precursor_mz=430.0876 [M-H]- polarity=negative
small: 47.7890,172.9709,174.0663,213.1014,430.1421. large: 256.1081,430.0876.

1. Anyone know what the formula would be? C19H22BrN5O2
2. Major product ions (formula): 256.1081 C14H14N3O2-
3. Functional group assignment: amide, benzene ring, pyrazole, aryl bromide
4. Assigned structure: CC(=NNC(=O)c1c(Br)c(C)nn1C)c1cccc(NC(=O)C2CCC2)c1
5. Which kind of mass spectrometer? Orbitrap ID-X
6. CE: 20% (normalized)
